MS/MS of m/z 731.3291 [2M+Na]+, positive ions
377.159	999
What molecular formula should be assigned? C19H22N4O3. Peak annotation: 377.159 C19H22N4NaO3+. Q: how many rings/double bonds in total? 11. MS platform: Bruker timsTOF Pro 2. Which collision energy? 40 eV. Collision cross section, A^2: 269.0.
